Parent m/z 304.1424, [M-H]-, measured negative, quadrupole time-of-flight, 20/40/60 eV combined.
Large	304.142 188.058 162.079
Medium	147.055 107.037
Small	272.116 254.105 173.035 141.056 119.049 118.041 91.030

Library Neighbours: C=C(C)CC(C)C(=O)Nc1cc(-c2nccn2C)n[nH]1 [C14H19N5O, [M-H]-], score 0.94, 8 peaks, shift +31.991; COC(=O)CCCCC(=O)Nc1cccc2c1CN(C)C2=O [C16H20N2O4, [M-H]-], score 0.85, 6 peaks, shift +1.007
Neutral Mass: 305.1488
Formula: C14H19N5O3
Smiles: COC(=O)CCCCC(=O)Nc1cc(-c2nccn2C)n[nH]1
